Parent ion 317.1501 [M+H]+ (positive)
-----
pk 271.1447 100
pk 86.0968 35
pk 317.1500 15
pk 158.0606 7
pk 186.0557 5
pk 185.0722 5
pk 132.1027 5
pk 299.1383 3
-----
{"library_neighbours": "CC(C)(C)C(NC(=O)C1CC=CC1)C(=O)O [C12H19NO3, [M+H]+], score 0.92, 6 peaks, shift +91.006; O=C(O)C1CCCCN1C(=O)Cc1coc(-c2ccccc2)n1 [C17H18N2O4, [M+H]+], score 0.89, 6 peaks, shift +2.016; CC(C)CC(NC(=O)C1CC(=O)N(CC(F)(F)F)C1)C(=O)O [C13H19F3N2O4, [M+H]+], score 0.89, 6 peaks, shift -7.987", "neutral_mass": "316.1423", "formula": "C17H20N2O4", "fragments": "271.1447 C16H19N2O2+; 186.0557 C11H8NO2+; 185.0722 C11H9N2O+; 158.0606 C10H8NO+; 132.1027 C6H14NO2+; 86.0968 C5H12N+", "rdbe": "9", "smiles": "CCCC(C)(NC(=O)Cc1coc(-c2ccccc2)n1)C(=O)O", "instrument": "Bruker timsTOF Pro 2", "collision_energy": "20 eV", "ccs": "177.9"}
